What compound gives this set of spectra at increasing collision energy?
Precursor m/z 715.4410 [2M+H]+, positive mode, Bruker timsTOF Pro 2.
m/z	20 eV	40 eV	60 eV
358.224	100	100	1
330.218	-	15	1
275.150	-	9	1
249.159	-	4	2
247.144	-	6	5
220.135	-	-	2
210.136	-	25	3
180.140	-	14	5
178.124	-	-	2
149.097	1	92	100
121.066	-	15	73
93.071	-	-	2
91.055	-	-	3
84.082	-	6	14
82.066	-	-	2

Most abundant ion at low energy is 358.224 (C19H28N5O2+); at high energy it is 149.097 (C10H13O+).
- Identify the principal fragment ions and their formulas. 358.224 C19H28N5O2+; 210.136 C9H16N5O+; 180.140 C11H18NO+; 149.097 C10H13O+; 121.066 C8H9O+; 84.082 C5H10N+
- Composition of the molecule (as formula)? C19H27N5O2
- Which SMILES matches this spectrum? COc1ccccc1CC(C)N(C)C(=O)c1cn(C2CCNCC2)nn1
